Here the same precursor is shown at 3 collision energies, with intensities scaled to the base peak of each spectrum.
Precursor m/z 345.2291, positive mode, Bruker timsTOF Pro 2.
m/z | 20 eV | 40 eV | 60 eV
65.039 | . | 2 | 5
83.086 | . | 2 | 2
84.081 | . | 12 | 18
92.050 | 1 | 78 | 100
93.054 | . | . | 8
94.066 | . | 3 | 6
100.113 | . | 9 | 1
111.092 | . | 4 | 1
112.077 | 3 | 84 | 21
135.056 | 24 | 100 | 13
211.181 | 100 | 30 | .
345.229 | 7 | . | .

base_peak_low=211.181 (C12H23N2O+); base_peak_high=92.050 (C6H6N+)
Determine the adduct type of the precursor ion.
[M+H]+
MS2 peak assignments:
211.181 C12H23N2O+, 135.056 C7H7N2O+, 112.077 C6H10NO+, 92.050 C6H6N+, 84.081 C5H10N+
What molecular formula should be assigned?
C19H28N4O2
What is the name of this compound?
N4-cyclohexyl-N1-[(pyridin-2-yl)methyl]piperidine-1,4-dicarboxamide
Give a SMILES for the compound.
O=C(NC1CCCCC1)C1CCN(C(=O)NCc2ccccn2)CC1
